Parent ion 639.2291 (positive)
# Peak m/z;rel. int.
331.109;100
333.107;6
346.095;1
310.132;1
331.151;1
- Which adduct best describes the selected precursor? [2M+Na]+
- MolecularFormula: C15H20N2O3S
- Instrument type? Bruker timsTOF Pro 2
- Energy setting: 20 eV
- Collision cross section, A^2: 244.9
